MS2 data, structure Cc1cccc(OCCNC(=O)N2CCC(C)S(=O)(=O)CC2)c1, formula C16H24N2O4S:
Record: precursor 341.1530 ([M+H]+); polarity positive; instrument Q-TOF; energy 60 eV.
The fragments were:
• 70.030 : 9
• 70.066 : 8
• 77.006 : 8
• 81.001 : 12
• 84.081 : 21
• 91.055 : 14
• 98.096 : 10
• 99.056 : 29
• 104.017 : 100
• 105.069 : 9
• 113.072 : 9
• 115.087 : 8
• 122.027 : 67
• 123.000 : 21
• 132.003 : 11
• 135.046 : 18
• 142.065 : 9
• 164.075 : 20
